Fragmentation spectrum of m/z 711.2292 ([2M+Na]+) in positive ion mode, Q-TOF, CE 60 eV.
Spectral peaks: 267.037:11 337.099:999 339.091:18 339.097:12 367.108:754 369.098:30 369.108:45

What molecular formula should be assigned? C18H20N2O3S
